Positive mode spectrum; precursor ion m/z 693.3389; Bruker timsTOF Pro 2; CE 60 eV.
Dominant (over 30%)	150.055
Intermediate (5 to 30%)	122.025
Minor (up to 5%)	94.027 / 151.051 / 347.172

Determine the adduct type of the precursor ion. [2M+H]+
What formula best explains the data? C17H22N4O4
Main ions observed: 150.055 C8H8NO2+; 122.025 C6H4NO2+
Unsaturation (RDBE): 9
What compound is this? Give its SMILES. CCOc1ccc(C(=O)N2CCOC(c3nnc(C(C)C)o3)C2)cn1
